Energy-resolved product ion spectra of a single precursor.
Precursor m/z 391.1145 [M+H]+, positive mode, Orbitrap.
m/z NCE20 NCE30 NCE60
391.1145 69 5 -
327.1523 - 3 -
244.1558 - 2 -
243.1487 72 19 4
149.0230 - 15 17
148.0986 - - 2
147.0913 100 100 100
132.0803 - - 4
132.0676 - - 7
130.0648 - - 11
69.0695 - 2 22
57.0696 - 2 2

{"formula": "C19H22N2O3S2", "smiles": "O=C(Nc1ccc2c(c1)CCCN2S(=O)(=O)c1cccs1)C1CCCC1"}
